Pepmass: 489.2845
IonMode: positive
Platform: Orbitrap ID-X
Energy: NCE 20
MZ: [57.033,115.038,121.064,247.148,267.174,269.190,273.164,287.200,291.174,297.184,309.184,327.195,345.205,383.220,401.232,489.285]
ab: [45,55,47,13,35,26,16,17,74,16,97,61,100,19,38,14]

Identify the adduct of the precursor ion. [M+H]+. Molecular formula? C28H40O7. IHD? 9. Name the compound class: Pregnane steroids. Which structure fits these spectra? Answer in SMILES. CCCC(=O)OC1(C(=O)COC(=O)CC)CCC2C3CCC4=CC(=O)CCC4(C)C3C(O)CC21C. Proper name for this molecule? Hydrocortisone buteprate.
